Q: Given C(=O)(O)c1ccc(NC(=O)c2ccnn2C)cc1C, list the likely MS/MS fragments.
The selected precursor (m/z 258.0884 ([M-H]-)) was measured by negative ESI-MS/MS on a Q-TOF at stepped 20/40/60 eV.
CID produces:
+++ above 30% of base peak: 132.046 [C8H6NO-],176.036 [C9H6NO3-],214.099 [C12H12N3O-],258.089 [C13H12N3O3-]. ++ 5-30%: 81.047 [C4H5N2-].
CCS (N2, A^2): 159.8
